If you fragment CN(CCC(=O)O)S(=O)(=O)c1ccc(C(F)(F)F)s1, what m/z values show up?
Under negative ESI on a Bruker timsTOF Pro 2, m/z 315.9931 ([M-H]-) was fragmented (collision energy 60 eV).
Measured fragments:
80.981 101
88.000 36
94.983 31
110.971 132
116.995 48
124.971 64
130.977 311
144.980 172
150.983 999
164.986 147
Collision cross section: 159.6
